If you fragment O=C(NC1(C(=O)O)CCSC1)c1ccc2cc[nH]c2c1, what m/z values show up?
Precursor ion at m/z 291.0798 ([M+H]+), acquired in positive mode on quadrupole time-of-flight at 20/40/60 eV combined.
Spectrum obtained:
89.0396:6 116.0505:57 144.0450:100
Collision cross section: 164.0
